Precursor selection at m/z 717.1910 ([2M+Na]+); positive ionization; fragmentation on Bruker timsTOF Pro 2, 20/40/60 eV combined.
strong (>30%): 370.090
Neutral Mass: 347.1003
Formula: C15H19F2NO4S
